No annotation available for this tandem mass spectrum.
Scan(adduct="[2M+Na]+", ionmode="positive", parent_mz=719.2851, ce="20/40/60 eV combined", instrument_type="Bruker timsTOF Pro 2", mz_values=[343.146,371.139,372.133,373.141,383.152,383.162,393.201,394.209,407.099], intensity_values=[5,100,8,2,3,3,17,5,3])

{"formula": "C18H21FN2O4", "smiles": "O=C(O)C(c1ccccc1)N1CCC(NC(=O)C2(CF)CCC2)C1=O"}
